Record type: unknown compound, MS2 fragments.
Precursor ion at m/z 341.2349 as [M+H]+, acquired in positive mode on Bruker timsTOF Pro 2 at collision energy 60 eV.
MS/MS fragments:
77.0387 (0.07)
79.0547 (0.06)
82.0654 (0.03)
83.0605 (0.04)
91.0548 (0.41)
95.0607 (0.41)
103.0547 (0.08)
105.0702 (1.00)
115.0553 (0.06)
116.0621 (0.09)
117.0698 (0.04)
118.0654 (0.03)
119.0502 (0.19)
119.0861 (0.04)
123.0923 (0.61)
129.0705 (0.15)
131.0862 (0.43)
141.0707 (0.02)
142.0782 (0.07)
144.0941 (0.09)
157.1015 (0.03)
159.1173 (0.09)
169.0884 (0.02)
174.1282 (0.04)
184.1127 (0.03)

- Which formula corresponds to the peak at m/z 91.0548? C7H7+
- Anyone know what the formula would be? C20H28N4O
- rdbe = 9
- Resolved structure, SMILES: Cc1ccc(C2CCCCN2C(=O)NC(C)Cc2cc(C)[nH]n2)cc1
